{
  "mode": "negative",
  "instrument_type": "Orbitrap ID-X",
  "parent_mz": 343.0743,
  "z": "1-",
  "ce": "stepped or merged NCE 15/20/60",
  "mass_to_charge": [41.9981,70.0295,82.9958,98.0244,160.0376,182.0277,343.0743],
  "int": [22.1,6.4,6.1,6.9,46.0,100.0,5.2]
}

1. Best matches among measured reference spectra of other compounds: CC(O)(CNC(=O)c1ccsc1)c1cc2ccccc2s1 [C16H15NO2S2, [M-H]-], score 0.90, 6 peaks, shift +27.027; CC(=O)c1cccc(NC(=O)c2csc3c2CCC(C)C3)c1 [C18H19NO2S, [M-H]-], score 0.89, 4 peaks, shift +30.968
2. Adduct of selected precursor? [M-H]-
3. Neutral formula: C15H15F3N2O2S
4. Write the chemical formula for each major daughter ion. 182.0277 C8H8NO2S-, 160.0376 C7H5F3N-, 41.9981 CNO-
5. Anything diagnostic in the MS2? 41.9981 = cyanate
6. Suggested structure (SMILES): CC(O)(CNC(=O)Nc1cccc(C(F)(F)F)c1)c1cccs1
